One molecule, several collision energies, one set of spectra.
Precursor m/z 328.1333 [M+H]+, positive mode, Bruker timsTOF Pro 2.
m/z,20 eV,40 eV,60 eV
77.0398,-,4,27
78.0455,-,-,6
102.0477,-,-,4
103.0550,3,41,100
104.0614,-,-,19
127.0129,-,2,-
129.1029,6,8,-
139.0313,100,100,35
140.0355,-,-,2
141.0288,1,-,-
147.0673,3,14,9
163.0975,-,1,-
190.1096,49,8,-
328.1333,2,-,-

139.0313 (C8H8Cl+) is most intense at low collision energy but is overtaken by 103.0550 (C8H7+) at high collision energy.
{"fragments": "190.1096 C9H12N5+; 147.0673 C7H7N4+; 139.0313 C8H8Cl+; 103.0550 C8H7+; 77.0398 C6H5+", "formula": "C17H18ClN5", "smiles": "CC(c1ccc(Cl)cc1)N1CCN(c2nccnc2C#N)CC1"}
